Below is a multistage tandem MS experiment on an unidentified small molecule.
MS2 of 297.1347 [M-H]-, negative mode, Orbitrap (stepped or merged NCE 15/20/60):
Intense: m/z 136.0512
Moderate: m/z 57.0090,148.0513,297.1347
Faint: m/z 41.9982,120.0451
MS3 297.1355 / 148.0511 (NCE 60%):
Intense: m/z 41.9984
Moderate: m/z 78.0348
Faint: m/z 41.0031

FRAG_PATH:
C16H17N4O2-, minus C9H11NO gives C7H6N3O-
{"formula": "C16H18N4O2", "class": "Pyridinecarboxylic acids and derivatives", "smiles": "O=C(CCNNC(=O)c1ccncc1)NCc1ccccc1", "name": "Nialamide"}
